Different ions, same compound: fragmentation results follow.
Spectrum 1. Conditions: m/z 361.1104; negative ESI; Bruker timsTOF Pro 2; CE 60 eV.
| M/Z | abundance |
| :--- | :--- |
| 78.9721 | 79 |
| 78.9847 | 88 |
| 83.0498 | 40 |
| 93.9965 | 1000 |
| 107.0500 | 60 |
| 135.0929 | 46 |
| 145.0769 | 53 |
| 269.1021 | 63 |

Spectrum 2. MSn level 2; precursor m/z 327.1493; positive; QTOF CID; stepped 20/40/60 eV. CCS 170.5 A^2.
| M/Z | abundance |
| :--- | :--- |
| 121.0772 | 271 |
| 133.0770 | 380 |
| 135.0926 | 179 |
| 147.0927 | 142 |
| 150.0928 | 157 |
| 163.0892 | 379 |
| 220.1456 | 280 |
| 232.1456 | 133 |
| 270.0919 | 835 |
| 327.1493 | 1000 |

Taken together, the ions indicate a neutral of 326.1410 from 361.1104 as [M+Cl]-; 326.1420 from 327.1493 as [M+H]+.
1. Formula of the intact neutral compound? C14H22N4O3S
2. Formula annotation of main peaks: from the [M+H]+ precursor, 270.0919 C11H16N3O3S+; 220.1456 C12H18N3O+; 163.0892 C6H15N2OS+; 133.0770 C8H9N2+; 121.0772 C7H9N2+
3. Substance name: N-{[(2S,3R)-1-cyclopropyl-2-(1-methyl-1H-imidazol-2-yl)-6-oxopiperidin-3-yl]methyl}methanesulfonamide
4. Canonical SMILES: Cn1ccnc1C1C(CNS(C)(=O)=O)CCC(=O)N1C1CC1
